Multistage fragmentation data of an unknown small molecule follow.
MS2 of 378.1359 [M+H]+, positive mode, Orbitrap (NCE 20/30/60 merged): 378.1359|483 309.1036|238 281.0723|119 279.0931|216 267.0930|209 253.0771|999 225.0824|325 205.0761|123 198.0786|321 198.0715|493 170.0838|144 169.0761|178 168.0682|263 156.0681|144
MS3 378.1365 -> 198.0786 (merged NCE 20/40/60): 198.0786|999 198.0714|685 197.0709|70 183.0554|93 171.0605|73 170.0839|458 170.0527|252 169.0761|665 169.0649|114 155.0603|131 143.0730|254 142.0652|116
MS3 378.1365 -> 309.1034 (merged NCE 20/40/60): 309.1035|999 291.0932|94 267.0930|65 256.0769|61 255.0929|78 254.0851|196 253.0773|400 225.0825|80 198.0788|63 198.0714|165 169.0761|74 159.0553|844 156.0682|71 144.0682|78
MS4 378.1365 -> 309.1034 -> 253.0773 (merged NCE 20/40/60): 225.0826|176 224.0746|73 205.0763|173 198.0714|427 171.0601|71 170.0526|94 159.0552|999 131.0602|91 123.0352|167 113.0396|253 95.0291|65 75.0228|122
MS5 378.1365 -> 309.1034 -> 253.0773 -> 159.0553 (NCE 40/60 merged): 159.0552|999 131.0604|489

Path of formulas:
C20H17FN5O2+ -(C2H3N3)-> C18H14FN2O2+ -(C3H4O)-> C15H10FN2O+ -(C6H3F)-> C9H7N2O+
1. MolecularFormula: C20H16FN5O2
2. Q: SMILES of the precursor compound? O=C(CCn1ccnn1)Nc1ccc(Oc2ccc(F)cc2)c2ccncc12
